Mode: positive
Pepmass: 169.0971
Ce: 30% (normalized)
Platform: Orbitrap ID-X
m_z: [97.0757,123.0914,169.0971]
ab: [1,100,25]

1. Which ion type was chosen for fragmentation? [M+H]+
2. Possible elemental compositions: C8H12N2O2 (-0.3 ppm)
3. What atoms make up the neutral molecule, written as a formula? C8H12N2O2
4. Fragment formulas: 123.0914 C7H11N2+
5. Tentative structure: c1(C)n[nH]c(C)c1C(C)C(=O)O
